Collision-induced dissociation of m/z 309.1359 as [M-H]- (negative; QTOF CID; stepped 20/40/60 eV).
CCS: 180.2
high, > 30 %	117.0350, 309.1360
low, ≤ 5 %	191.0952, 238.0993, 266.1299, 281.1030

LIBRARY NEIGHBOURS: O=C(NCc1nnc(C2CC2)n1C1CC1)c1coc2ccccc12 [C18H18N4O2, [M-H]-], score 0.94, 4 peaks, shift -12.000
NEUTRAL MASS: 310.1430
CANDIDATE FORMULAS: C17H18N4O2 (+0.6 ppm), C10H23FN6S2 (+7.1 ppm), C17H23FO2S (+9.3 ppm); 32 CHNOPSFCl formulas within 10 ppm
FORMULA: C17H18N4O2
PRECURSOR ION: C17H17N4O2-
NEUTRAL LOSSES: C2H4 (ethylene) to 281.1030
SMILES: Cn1c(CNC(=O)c2coc3ccccc23)nnc1C1CCC1
